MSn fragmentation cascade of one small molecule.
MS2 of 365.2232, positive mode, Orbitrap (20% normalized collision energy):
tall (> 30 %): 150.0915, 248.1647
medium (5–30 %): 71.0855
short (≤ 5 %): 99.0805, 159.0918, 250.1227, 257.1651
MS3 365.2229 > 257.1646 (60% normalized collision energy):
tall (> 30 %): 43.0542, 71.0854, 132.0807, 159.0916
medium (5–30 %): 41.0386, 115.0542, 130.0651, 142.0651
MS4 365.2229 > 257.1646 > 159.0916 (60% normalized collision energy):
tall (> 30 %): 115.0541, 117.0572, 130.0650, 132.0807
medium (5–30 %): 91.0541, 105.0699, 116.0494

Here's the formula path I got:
C23H29N2O2+ -(C7H8O)-> C16H21N2O+ -(C6H10O)-> C10H11N2+
- Adduct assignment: [M+H]+
- Molecular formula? C23H28N2O2
- What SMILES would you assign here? CCC(CC)C(=O)NCC(c1ccc(OC)cc1)c1c[nH]c2ccccc12
- Library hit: 2-ethyl-N-[2-(1H-indol-3-yl)-2-(4-methoxyphenyl)ethyl]butanamide
